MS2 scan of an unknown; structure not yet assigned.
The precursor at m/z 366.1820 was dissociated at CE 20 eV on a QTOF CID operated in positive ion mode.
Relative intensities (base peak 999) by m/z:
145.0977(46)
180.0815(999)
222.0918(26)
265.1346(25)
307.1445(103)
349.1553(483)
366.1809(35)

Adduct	[M+H]+
Neutral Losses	H3N (ammonia) to 349.1553
Formula	C21H23N3O3
Smiles	NC(=O)CC1COCCN1C(=O)CCn1c2ccccc2c2ccccc21
